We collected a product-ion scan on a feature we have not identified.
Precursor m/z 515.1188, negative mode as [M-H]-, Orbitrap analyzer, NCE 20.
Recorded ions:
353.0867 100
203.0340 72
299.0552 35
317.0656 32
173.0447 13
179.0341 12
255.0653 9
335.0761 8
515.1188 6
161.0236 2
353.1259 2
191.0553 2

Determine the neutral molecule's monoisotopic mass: 516.1268
Can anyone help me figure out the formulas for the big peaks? 353.0867 C16H17O9-, 317.0656 C16H13O7-, 299.0552 C16H11O6-, 203.0340 C11H7O4-, 173.0447 C7H9O5-
What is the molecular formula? C25H24O12
Calculate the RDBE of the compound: 14
Q: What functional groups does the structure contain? carboxylic acid, ester, phenol, alcohol, benzene ring
Candidate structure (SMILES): O=C(C=Cc1ccc(O)c(O)c1)OC1C(O)CC(OC(=O)C=Cc2ccc(O)c(O)c2)(C(=O)O)CC1O
Best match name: 1,4-Dicaffeoylquinic acid
